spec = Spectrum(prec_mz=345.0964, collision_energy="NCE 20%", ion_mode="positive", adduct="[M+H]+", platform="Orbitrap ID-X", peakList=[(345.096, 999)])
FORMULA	C18H16O7
PRECURSOR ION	C18H17O7+
RDBE	11
